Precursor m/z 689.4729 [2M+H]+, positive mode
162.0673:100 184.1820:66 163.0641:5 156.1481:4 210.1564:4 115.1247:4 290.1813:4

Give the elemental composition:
C18H28N6O
SMILES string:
C1CN(C2CCN(C(=O)Nc3cnc(C4CC4)nc3)C2)CCN1CC
MS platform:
Bruker timsTOF Pro 2
Which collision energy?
60 eV
Collision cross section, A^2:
255.5
